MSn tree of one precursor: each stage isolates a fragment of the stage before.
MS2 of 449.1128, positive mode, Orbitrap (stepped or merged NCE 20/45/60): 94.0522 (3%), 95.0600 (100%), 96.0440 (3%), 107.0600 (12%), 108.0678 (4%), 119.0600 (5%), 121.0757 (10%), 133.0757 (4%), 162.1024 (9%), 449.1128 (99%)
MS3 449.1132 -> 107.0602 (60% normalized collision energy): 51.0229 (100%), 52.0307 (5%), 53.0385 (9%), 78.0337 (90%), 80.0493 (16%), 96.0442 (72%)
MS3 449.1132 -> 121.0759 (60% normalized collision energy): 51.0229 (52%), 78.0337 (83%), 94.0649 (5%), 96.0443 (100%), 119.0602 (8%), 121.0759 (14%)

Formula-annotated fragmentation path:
C20H25N4O2S3+ -(C14H18N2O2S3)-> C6H7N2+
C20H25N4O2S3+ -(C13H16N2O2S3)-> C7H9N2+
Adduct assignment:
[M+H]+
State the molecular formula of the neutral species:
C20H24N4O2S3
Name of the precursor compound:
1-{[4-(4-TERT-BUTYL-1,3-THIAZOL-2-YL)THIOPHEN-2-YL]SULFONYL}-4-(PYRIDIN-2-YL)PIPERAZINE
Output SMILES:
CC(C)(C)c1csc(-c2csc(S(=O)(=O)N3CCN(c4ccccn4)CC3)c2)n1
